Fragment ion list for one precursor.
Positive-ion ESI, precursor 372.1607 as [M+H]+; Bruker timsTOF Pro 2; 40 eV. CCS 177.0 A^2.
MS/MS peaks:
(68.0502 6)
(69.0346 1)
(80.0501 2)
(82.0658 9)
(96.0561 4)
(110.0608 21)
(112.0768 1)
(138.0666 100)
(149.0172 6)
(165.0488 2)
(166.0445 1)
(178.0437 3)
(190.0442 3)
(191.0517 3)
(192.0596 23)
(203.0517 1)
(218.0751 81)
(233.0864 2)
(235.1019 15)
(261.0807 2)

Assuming [M+H]+, what neutral mass results? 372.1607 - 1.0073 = 371.1534 Da.
Elemental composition C17H21N7OS (+1.6 ppm, RDBE 11), picked from 74 formulas within 10 ppm.
Peak-by-peak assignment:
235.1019 C11H15N4S+, loss of C6H7N3O
218.0751 C11H12N3S+, loss of C6H10N4O
192.0596 C9H10N3S+, loss of C8H12N4O
149.0172 C7H5N2S+, loss of C10H17N5O
138.0666 C6H8N3O+, loss of C11H14N4S
110.0608 C6H8NO+, loss of C11H14N6S
96.0561 C4H6N3+, loss of C13H16N4OS
82.0658 C5H8N+, loss of C12H14N6OS
68.0502 C4H6N+, loss of C13H16N6OS
Taken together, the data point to Cc1cc2c(N3CCN(C(=O)CCc4cn(C)nn4)CC3)ncnc2s1 (C17H21N7OS).
